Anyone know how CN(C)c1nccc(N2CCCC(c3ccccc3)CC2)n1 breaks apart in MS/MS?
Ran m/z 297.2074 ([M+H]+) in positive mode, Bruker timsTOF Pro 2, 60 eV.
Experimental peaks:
data <- data.frame(mz = c(81.046, 91.055, 95.061, 105.071, 108.056, 115.055, 117.070, 122.072, 129.070, 137.084, 149.083, 151.098),
  RelativeIntensity = c(12, 74, 27, 10, 37, 32, 22, 100, 13, 14, 12, 38),
  assignment = c("C4H5N2+", "C7H7+", NA, "C8H9+", "C5H6N3+", "C9H7+", "C9H9+", "C6H8N3+", "C10H9+", "C6H9N4+", "C7H9N4+", "C7H11N4+"))
